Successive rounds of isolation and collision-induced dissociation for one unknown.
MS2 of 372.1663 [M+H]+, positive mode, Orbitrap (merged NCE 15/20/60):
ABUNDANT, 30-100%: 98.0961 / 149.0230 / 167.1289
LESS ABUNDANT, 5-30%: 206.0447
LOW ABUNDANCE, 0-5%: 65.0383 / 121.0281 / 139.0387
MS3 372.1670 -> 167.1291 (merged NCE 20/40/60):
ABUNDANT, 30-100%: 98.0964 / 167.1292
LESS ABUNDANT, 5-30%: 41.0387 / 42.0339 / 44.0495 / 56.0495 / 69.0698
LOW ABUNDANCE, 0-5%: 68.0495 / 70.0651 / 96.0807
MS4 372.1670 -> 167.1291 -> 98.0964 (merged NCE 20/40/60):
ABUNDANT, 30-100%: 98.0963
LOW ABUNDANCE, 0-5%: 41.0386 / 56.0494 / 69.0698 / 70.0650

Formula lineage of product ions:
C18H22N5O4+ -(C10H7NO4)-> C8H15N4+ -(C2H3N3)-> C6H12N+
1. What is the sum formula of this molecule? C18H21N5O4
2. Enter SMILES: O=C(NCC(=O)N1CCC(Cn2ccnn2)CC1)c1ccc2c(c1)OCO2
